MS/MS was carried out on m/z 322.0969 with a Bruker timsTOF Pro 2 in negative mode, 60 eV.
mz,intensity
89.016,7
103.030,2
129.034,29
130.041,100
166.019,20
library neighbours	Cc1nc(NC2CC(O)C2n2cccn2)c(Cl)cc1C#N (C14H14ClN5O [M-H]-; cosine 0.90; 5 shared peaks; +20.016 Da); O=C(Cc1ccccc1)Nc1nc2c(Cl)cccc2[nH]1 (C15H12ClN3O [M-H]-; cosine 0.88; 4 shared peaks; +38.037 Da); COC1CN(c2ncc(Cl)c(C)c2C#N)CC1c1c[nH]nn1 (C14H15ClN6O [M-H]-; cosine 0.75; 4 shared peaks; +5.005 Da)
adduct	[M-H]-
neutral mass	323.1037
formula	C15H18ClN3O3
precursor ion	C15H17ClN3O3-
fragments	166.019 C7H5ClN3-; 130.041 C7H4N3-
groups	carboxylic acid; nitrile; pyridine; aryl chloride
smiles	Cc1nc(NCC(C(=O)O)C2CCOCC2)c(Cl)cc1C#N
